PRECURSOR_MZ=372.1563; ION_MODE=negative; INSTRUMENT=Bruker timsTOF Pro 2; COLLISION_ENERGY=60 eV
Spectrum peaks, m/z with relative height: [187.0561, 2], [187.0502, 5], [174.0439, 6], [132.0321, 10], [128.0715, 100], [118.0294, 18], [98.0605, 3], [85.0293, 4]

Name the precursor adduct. [M-H]-. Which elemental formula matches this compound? C19H23N3O5. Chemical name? 1-{4-[3-(4-methoxyphenyl)-1,2,4-oxadiazol-5-yl]butanoyl}-3-methylpyrrolidine-3-carboxylic acid. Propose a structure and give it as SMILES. COc1ccc(-c2noc(CCCC(=O)N3CCC(C)(C(=O)O)C3)n2)cc1.
